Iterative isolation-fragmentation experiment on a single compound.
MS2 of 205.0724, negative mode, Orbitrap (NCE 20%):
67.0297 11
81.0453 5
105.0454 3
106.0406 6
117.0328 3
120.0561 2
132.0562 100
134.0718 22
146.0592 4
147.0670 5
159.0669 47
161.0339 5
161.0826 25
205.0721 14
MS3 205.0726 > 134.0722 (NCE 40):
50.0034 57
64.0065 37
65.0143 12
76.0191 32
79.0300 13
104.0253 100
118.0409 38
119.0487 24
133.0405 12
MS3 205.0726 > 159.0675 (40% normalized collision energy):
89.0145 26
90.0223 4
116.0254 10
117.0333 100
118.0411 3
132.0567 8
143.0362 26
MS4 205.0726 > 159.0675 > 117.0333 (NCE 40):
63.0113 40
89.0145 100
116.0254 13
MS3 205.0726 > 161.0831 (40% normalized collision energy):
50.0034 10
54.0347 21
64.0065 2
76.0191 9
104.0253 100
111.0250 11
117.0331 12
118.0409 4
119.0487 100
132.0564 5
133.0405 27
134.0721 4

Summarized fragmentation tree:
C9H9N4O2- -(CH2O2)-> C8H7N4- -(C2H4N)-> C6H3N3-
C9H9N4O2- -(CO2)-> C8H9N4-
1. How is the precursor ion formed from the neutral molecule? [M-H]-
2. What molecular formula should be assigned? C9H10N4O2
3. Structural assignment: Cn1cc(-c2ccn(CC(=O)O)n2)cn1
